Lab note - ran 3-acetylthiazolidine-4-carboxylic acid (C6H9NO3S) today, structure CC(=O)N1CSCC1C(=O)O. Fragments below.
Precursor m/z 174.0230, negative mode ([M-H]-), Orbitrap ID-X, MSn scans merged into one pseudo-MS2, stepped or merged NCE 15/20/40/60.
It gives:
41.0029 7 C2HO-
57.0341 18 C3H5O-
84.0451 100 C4H6NO-
130.0330 3 C5H8NOS-
132.0123 2 C4H6NO2S-
174.0229 8 C6H8NO3S-
